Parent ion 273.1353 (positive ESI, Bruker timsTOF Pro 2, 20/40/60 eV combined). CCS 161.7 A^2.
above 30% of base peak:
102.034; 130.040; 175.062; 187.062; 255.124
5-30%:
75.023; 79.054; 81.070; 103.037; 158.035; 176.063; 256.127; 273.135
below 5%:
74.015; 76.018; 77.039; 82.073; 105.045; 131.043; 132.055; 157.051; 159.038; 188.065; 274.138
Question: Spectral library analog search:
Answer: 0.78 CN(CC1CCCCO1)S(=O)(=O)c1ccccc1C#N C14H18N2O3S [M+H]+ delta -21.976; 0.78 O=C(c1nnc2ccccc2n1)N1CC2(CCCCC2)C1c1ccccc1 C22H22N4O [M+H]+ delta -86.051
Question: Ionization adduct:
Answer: [M+H]+
Question: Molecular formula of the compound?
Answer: C14H16N4O2
Question: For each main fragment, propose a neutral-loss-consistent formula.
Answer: 255.124 C14H15N4O+; 187.062 C9H7N4O+; 175.062 C8H7N4O+; 158.035 C8H4N3O+; 130.040 C7H4N3+; 81.070 C6H9+; 79.054 C6H7+; 77.039 C6H5+
Question: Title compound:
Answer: N-{[(1R,2S)-2-hydroxycyclopentyl]methyl}-1,2,4-benzotriazine-3-carboxamide
Question: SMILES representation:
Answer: O=C(NCC1CCCC1O)c1nnc2ccccc2n1
